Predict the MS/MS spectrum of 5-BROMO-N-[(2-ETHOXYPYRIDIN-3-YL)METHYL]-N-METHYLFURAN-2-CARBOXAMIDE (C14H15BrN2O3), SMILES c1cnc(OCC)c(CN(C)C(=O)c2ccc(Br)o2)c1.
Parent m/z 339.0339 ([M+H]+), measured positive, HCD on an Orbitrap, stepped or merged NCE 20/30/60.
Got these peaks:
{"moz": [108.0441,80.0491,136.0755,339.0336,172.9233,203.9655,231.9970,96.0440], "intensity": [100,29,16,13,8,6,5,4]}
